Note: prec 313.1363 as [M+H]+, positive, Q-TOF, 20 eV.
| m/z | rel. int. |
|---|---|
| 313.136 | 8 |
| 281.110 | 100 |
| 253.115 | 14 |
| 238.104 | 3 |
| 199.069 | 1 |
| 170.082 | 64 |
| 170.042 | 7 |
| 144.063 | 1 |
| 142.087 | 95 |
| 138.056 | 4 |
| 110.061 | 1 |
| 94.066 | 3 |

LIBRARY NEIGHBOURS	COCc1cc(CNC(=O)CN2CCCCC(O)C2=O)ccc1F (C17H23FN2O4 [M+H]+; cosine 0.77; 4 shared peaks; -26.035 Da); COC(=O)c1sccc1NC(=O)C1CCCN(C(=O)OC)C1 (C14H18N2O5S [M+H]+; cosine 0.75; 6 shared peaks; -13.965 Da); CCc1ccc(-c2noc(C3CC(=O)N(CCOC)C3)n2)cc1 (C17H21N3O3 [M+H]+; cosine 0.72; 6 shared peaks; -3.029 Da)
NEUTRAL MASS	312.1285
FORMULA	C15H18F2N2O3
FRAGMENTS	281.110 C14H15F2N2O2+, 253.115 C13H15F2N2O+, 170.082 C8H12NO3+, 170.042 C8H6F2NO+, 142.087 C7H12NO2+
RDBE	7
GROUPS	amide; methoxy; carbamate; benzene ring; piperidine; aryl fluoride
SMILES	COC(=O)N1CCCC(C(=O)N(C)c2cc(F)ccc2F)C1
NAME	methyl 3-[(2,5-difluorophenyl)(methyl)carbamoyl]piperidine-1-carboxylate
